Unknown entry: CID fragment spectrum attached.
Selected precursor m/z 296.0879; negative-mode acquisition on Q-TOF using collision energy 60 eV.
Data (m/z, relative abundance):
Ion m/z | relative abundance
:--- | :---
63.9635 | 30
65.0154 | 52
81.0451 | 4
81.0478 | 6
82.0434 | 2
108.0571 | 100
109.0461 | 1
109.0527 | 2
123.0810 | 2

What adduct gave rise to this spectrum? [M-H]-. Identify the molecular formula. C13H16FN3O2S. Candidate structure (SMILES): CC(C)n1nccc1NS(=O)(=O)Cc1cccc(F)c1. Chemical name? 1-(3-fluorophenyl)-N-[1-(propan-2-yl)-1H-pyrazol-5-yl]methanesulfonamide.
